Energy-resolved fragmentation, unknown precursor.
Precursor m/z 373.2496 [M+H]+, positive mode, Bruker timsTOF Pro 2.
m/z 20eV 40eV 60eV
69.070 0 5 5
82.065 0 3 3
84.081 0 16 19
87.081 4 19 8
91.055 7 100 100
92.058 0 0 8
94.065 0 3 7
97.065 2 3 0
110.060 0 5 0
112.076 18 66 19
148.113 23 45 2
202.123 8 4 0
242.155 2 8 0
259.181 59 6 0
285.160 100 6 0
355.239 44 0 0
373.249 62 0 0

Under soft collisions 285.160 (C17H21N2O2+) leads; under hard collisions 91.055 (C7H7+) leads.
Q: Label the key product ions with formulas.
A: 355.239 C22H31N2O2+, 285.160 C17H21N2O2+, 259.181 C16H23N2O+, 148.113 C10H14N+, 112.076 C6H10NO+, 91.055 C7H7+, 87.081 C5H11O+, 84.081 C5H10N+
Q: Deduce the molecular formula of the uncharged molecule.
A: C22H32N2O3
Q: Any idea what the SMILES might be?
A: CC(C)C(C)(O)C(=O)N1CCC(C(=O)N(Cc2ccccc2)C2CC2)CC1
Q: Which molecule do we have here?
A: N-benzyl-N-cyclopropyl-1-(2-hydroxy-2,3-dimethylbutanoyl)piperidine-4-carboxamide
